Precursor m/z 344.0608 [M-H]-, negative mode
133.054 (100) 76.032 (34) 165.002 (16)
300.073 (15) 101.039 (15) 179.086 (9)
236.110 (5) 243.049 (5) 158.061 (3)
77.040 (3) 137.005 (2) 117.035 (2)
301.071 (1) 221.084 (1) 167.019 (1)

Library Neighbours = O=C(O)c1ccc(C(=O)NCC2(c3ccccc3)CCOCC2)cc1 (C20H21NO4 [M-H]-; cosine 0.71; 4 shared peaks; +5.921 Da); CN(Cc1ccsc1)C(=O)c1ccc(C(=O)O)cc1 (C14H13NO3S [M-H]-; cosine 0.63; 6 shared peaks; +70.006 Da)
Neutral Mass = 345.0671
Formula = C17H15NO5S
Fragments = 300.073 C16H14NO3S-; 165.002 C8H5O2S-; 133.054 C8H7NO-; 101.039 C8H5-; 76.032 C6H4-
Name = 4-[(1,1-dioxo-2,3-dihydro-1lambda6-benzothiophen-3-yl)(methyl)carbamoyl]benzoic acid
Smiles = O=S1(=O)CC(N(C)C(=O)c2ccc(C(=O)O)cc2)c2ccccc21
Instrument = Bruker timsTOF Pro 2
Collision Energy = 40 eV
Ccs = 189.6
